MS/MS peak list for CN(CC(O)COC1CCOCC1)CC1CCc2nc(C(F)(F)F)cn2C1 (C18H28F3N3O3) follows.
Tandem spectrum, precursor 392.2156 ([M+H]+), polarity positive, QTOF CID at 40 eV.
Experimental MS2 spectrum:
Intense [above 30% of base peak]: 102.0921	118.0872	308.1590 | Moderate [5-30%]: 202.1446	205.0957	246.1221	272.1370	290.1479	320.1586	362.2049	392.2161 | Faint [below 5%]: 203.0796
CCS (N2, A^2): 183.4
